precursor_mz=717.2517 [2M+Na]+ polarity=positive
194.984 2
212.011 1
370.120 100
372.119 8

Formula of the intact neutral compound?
C17H21N3O3S
Compound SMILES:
CC(NC(=O)CS(=O)(=O)c1ncc[nH]1)c1ccc2c(c1)CCCC2
Putative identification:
2-(1H-imidazole-2-sulfonyl)-N-[1-(5,6,7,8-tetrahydronaphthalen-2-yl)ethyl]acetamide
MS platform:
Bruker timsTOF Pro 2
CE:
40 eV
CCS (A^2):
257.7
